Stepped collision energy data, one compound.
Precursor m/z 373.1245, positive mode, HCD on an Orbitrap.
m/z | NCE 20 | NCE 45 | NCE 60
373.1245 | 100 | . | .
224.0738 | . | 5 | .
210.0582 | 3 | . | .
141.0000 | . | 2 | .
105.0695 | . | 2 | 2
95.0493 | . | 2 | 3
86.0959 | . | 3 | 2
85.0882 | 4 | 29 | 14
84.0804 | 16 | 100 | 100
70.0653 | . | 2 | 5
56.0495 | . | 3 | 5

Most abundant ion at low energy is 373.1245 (C16H25N2O4S2+); at high energy it is 84.0804 (C5H10N+).
Which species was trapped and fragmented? [M+H]+
From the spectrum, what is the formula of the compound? C16H24N2O4S2
Which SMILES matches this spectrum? N1(S(=O)(=O)c2cccc(S(=O)(=O)N3CCCCC3)c2)CCCCC1
What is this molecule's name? 1-{[3-(1-piperidinylsulfonyl)phenyl]sulfonyl}piperidine
